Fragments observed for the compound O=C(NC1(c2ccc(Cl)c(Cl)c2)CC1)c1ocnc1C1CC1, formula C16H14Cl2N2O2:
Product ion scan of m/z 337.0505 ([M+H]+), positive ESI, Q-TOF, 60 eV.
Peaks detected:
78.035 [4%] "C5H4N+"; 80.051 [74%] "C5H6N+"; 81.034 [32%]; 108.045 [36%] "C6H6NO+"; 109.029 [5%]; 114.047 [14%] "C9H6+"; 115.055 [100%] "C9H7+"; 135.001 [3%] "C8H4Cl+"; 136.040 [3%] "C7H6NO2+"; 141.068 [3%]; 149.016 [33%] "C9H6Cl+"; 150.023 [27%] "C9H7Cl+"
